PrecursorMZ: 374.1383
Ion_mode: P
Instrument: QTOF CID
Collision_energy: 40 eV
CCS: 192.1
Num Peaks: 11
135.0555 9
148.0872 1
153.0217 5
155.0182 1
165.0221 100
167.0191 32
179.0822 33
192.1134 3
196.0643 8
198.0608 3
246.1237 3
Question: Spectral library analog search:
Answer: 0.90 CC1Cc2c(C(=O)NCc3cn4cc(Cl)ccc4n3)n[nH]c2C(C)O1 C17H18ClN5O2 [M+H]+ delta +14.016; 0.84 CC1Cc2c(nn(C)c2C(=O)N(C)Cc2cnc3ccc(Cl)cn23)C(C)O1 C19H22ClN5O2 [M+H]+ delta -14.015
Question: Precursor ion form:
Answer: [M+H]+
Question: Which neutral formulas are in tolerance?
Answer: C18H20ClN5O2 (+1.3 ppm), C10H24ClN7O4S (+3.0 ppm), C10H21ClFN7O5 (+9.0 ppm); 92 CHNOPSFCl formulas within 10 ppm
Question: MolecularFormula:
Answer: C18H20ClN5O2
Question: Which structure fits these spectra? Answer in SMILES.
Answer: C1(C)OC(C)Cc2c(C(=O)N(C)Cc3cnc4ccc(Cl)cn34)n[nH]c21
